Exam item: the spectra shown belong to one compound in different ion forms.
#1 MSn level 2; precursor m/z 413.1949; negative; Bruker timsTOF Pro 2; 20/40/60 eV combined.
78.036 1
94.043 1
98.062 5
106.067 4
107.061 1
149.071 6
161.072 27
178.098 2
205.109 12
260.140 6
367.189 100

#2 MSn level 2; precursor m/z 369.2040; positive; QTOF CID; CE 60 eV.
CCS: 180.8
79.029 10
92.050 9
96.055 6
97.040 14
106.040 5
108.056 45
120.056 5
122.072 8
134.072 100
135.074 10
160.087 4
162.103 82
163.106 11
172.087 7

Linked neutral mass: 368.1967 from 413.1949 as [M+HCOO]-, 368.1967 from 369.2040 as [M+H]+
Chemical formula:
C19H24N6O2
Which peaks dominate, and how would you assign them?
from the [M+HCOO]- precursor, 367.189 C19H23N6O2-, 260.140 C14H18N3O2-, 205.109 C10H13N4O-, 161.072 C9H9N2O-, 149.071 C8H9N2O-
Putative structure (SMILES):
O=C(CCNC(=O)C1CCCN(c2ncccn2)C1)NCc1cccnc1
